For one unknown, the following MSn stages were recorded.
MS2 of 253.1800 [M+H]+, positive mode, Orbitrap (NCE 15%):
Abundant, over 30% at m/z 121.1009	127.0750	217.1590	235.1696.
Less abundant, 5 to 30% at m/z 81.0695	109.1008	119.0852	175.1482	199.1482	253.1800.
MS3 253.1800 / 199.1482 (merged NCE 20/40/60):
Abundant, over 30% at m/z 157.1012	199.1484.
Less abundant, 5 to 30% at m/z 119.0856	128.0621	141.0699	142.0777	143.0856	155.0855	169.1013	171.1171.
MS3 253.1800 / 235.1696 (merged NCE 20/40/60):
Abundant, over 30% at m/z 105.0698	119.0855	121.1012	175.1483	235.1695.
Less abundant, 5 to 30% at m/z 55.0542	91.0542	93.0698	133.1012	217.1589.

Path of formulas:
C15H25O3+, minus H6O3 gives C15H19+
C15H25O3+, minus H2O gives C15H23O2+
1. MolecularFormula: C15H24O3
2. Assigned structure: C=C(C=CC(CCC(=O)O)C(C)C)CCC(C)=O
